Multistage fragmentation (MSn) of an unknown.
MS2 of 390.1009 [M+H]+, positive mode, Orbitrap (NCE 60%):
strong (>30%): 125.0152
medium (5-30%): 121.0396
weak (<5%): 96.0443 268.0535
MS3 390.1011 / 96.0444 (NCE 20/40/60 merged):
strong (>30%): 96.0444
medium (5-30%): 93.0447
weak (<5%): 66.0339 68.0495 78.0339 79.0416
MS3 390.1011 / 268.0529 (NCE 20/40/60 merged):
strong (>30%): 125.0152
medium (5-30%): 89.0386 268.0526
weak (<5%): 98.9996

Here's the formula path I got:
C22H17ClN3O2+, minus C6H6N2O gives C16H11ClNO+
1. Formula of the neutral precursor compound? C22H16ClN3O2
2. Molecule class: Indoles and derivatives / N-alkylindoles
3. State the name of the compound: Indibulin
4. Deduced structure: c1cccc2c1c(C(=O)C(=O)Nc1ccncc1)cn2Cc1ccc(Cl)cc1
